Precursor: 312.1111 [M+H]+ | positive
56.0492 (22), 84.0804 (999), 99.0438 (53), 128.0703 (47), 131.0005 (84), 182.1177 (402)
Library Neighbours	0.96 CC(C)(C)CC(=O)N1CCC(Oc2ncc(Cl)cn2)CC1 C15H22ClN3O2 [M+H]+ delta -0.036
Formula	C14H18ClN3O3
Fragments	182.1177 C10H16NO2+, 131.0005 C4H4ClN2O+, 84.0804 C5H10N+
Groups	amide; piperidine; pyrimidine; aryl chloride
Smiles	O=C(C1CCCO1)N1CCC(Oc2ncc(Cl)cn2)CC1
Instrument	Orbitrap ID-X
Collision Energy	NCE 30%
